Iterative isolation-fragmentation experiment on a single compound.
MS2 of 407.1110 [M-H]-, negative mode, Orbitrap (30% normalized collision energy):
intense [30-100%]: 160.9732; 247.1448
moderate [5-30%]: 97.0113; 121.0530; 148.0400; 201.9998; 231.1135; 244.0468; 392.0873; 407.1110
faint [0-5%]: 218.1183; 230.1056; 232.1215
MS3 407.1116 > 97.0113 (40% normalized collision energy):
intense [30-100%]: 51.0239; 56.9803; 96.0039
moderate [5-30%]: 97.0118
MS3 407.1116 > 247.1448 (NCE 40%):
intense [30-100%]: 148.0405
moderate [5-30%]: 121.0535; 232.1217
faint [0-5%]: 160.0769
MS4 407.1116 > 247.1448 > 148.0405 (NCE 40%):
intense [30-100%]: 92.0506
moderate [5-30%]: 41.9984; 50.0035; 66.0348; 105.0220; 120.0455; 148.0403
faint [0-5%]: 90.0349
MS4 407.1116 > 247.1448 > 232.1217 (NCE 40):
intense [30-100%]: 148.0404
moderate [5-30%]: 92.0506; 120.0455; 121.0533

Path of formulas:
C19H23N2O4S2- -(C14H18N2O4S)-> C5H5S-
C19H23N2O4S2- -(C5H4O2S2)-> C14H19N2O2- -(C6H13N)-> C8H6NO2-
C19H23N2O4S2- -(C5H4O2S2)-> C14H19N2O2- -(CH3)-> C13H16N2O2-
1. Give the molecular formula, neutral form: C19H24N2O4S2
2. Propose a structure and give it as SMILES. COc1ccc(NC(=O)C2CCCN(S(=O)(=O)c3ccc(C)s3)C2)cc1C
